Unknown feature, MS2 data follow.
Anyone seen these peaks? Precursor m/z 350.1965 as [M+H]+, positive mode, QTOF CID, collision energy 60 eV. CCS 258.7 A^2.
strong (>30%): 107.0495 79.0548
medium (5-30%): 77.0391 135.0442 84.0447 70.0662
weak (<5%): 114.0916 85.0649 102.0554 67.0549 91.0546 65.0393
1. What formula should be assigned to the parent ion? C19H28NO5+
2. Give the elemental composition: C19H27NO5
3. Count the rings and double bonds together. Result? 7
4. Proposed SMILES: OC(=O)CCN(C(=O)Cc1ccccc1OC(C)C)C1CCOCC1
5. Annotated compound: 3-[N-(oxan-4-yl)-2-[2-(propan-2-yloxy)phenyl]acetamido]propanoic acid
